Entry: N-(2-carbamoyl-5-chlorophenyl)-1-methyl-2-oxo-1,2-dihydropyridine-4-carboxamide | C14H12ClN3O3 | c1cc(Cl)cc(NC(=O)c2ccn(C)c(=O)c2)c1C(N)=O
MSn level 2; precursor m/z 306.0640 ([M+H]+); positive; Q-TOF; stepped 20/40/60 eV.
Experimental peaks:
mz[78.034]=4 = C5H4N+;mz[80.050]=17 = C5H6N+;mz[108.045]=9 = C6H6NO+;mz[109.052]=5;mz[123.995]=8 = C6H3ClN+;mz[136.040]=10 = C7H6NO2+;mz[154.006]=2 = C7H5ClNO+;mz[164.027]=3;mz[179.985]=13 = C8H3ClNO2+;mz[192.021]=7;mz[220.017]=11;mz[231.032]=5 = C12H8ClN2O+;mz[261.042]=5 = C13H10ClN2O2+;mz[289.038]=100 = C14H10ClN2O3+
Ion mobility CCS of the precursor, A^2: 170.7
